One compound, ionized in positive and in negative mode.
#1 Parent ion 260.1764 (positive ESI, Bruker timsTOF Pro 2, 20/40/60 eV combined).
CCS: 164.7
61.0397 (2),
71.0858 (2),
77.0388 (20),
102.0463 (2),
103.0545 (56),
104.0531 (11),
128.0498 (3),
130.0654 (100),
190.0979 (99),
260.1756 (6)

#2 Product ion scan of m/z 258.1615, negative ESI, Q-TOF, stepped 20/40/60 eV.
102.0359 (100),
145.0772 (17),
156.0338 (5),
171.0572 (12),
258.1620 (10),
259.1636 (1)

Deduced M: 259.1691 from 260.1764 as [M+H]+, 259.1688 from 258.1615 as [M-H]-.
Question: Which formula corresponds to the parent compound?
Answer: C15H21N3O
Question: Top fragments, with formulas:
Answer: from the [M+H]+ precursor, 190.0979 C10H12N3O+, 130.0654 C9H8N+, 103.0545 C8H7+, 77.0388 C6H5+
Question: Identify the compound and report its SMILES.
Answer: CCC(C)(C)NC(=O)NC(C)c1cccc(C#N)c1
Question: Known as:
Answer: 1-[1-(3-cyanophenyl)ethyl]-3-(2-methylbutan-2-yl)urea
